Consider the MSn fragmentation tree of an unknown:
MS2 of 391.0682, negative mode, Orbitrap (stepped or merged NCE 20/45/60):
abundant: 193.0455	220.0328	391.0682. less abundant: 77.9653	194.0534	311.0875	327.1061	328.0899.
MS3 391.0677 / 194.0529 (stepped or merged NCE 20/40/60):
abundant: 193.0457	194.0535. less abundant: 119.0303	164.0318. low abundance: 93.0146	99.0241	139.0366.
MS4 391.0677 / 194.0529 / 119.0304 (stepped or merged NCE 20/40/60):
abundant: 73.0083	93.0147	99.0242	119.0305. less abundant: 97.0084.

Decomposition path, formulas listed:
C17H13F2N4O3S-, minus C8H7NO3S gives C9H6F2N3-
- Fragmented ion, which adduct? [M-H]-
- Molecular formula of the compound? C17H14F2N4O3S
- Inferred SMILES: NS(=O)(=O)Cc1ccc(C(=O)Nc2cc(-c3cc(F)cc(F)c3)[nH]n2)cc1
